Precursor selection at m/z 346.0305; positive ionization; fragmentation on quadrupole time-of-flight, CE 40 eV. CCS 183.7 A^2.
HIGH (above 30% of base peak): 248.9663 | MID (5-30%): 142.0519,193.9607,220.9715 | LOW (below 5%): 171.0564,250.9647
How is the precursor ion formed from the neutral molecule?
[M+H]+
Formula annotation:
C14H12BrN5O
Label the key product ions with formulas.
248.9663 C10H6BrN2O+, 220.9715 C9H6BrN2+, 142.0519 C9H6N2+
Connectivity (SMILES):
Cn1cc(NC(=O)c2ccc(-n3cc(Br)cn3)cc2)cn1
